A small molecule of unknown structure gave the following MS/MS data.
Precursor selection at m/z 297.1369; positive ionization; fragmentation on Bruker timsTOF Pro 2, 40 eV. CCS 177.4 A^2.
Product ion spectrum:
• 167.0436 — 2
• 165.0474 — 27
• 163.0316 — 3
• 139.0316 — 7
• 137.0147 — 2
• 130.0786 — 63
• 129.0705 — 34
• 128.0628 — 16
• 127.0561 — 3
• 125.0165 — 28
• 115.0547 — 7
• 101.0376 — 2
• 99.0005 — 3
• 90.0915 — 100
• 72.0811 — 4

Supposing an [M+H]+ ion, M works out to 297.1369 - 1.0073 = 296.1296 Da.
Formula: C15H21ClN2O2, +1.6 ppm, RDBE 6 (one of 31 candidates at 10 ppm).
Proposed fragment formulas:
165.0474 C10H10Cl+, loss of C5H12N2O2
139.0316 C8H8Cl+, loss of C7H14N2O2
130.0786 C10H10+, loss of C5H12ClN2O2
129.0705 C10H9+, loss of C5H13ClN2O2
128.0628 C10H8+, loss of C5H14ClN2O2
125.0165 C7H6Cl+, loss of C8H16N2O2; chlorobenzyl
90.0915 C4H12NO+, loss of C11H10ClNO
Substructure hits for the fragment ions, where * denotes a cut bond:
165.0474 *C1CC(c2ccc(Cl)cc2)C1
130.0786 *c1ccc(C2CC(*)C2)cc1
129.0705 *c1ccc(C2CC(*)C2)cc1
128.0628 *c1ccc(C2CC(*)C2)cc1
Everything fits CCC(CO)NC(=O)NC1CC(c2ccc(Cl)cc2)C1, a C15H21ClN2O2 molecule.
